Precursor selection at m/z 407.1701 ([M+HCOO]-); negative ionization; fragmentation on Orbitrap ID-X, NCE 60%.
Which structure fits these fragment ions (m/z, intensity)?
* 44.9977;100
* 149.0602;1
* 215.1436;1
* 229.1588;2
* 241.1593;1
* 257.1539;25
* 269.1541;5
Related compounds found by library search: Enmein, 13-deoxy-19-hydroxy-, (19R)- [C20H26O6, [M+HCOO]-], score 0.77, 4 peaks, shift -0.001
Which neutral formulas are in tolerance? C12H29F2N4O2PS (+0.6 ppm), C10H28Cl2N8O2 (+1.8 ppm), C20H26O6 (-2.9 ppm); 33 CHNOPSFCl formulas within 5 ppm
Determine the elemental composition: C20H26O6
Fragmentation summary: 269.1541 C18H21O2-, 257.1539 C17H21O2-, 44.9977 CHO2-
Give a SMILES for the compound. C=C1C(=O)C23CC1CC(O)C2C12COC(O)C1C(C)(C)CCC2OC3=O
Identity: Nodosin
Which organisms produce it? Isodon sculponeatus, Isodon japonicus, Isodon nervosus, Isodon longitubus and 8 more
